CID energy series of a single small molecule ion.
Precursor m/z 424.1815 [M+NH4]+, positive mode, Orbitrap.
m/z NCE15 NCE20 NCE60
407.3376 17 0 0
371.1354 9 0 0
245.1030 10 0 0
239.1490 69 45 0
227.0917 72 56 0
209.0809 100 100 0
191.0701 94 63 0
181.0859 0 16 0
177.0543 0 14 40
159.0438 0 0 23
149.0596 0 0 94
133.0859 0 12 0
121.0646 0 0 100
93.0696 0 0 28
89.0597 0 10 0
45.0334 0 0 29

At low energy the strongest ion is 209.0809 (C11H13O4+), but at high energy 121.0646 (C8H9O+) outgrows it.
Question: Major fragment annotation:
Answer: 245.1030 C11H17O6+; 227.0917 C11H15O5+; 209.0809 C11H13O4+; 191.0701 C11H11O3+; 181.0859 C10H13O3+; 177.0543 C10H9O3+; 159.0438 C10H7O2+; 149.0596 C9H9O2+
Question: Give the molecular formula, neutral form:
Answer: C17H26O11
Question: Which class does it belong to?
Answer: Terpene glycosides
Question: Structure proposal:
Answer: COC(=O)C1=COC(OC2OC(CO)C(O)C(O)C2O)C2C1C(O)CC2(C)O
Question: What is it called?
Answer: Shanzhiside methyl ester
